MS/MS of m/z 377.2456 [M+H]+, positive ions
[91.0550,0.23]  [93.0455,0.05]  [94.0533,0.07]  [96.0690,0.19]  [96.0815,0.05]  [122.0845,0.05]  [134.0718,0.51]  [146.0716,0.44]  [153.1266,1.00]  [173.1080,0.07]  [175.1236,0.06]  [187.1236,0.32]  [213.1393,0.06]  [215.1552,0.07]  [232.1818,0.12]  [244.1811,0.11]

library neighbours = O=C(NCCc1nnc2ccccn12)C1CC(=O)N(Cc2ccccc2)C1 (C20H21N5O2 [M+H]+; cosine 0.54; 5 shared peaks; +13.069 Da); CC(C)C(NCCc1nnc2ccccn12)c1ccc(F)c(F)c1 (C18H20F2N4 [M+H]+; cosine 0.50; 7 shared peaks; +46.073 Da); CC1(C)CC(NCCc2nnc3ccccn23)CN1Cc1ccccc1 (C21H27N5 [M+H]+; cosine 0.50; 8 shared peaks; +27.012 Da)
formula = C22H28N6
fragments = 153.1266 C8H15N3+, 146.0716 C8H8N3+, 134.0718 C7H8N3+
diagnostic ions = 91.0550 = benzyl/tropylium
rdbe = 12
smiles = c1ccc(CN2CCN3CC(NCCc4nnc5ccccn45)CC3C2)cc1
name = (8aS)-2-benzyl-N-(2-{[1,2,4]triazolo[4,3-a]pyridin-3-yl}ethyl)-octahydropyrrolo[1,2-a]pyrazin-7-amine
instrument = Bruker timsTOF Pro 2
collision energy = 40 eV
ccs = 193.9
